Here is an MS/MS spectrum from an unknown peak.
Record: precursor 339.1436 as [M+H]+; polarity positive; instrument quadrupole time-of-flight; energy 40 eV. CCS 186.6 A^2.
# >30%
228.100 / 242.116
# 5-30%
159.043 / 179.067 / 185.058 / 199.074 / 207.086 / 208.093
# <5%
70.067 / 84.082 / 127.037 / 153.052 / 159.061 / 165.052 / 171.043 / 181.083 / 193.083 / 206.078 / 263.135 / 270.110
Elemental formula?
C16H17F3N4O
Structure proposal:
O=C(Cn1ccnn1)N1CCC(c2ccc(C(F)(F)F)cc2)CC1
Library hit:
2-(1H-1,2,3-triazol-1-yl)-1-{4-[4-(trifluoromethyl)phenyl]piperidin-1-yl}ethan-1-one
